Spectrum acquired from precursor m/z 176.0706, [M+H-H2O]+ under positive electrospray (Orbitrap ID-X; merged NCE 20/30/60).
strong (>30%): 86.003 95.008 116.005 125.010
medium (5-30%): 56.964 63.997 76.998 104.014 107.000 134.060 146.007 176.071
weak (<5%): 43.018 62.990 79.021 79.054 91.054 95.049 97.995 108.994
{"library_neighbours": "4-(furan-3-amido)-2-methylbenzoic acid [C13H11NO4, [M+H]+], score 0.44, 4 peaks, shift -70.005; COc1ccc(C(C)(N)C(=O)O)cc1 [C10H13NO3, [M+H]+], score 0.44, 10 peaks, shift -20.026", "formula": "C10H11NO3", "precursor_ion": "C10H10NO2+", "fragments": "134.060 C8H8NO+; 43.018 C2H3O+", "neutral_losses": "C2H2O (ketene) to 134.060", "name": "2-[acetyl(methyl)amino]benzoic acid", "smiles": "CC(=O)N(C)c1ccccc1C(=O)O"}
